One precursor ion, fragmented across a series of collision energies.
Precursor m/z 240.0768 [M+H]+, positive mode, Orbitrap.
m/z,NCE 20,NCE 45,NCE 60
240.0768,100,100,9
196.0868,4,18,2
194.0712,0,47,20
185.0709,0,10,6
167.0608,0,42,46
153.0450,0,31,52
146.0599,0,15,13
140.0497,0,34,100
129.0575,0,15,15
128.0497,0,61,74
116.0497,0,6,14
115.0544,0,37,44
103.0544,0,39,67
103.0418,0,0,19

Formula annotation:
C13H9N3O2
Please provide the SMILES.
c1ccc(-c2ccnc3cc(C(=O)O)nn23)cc1
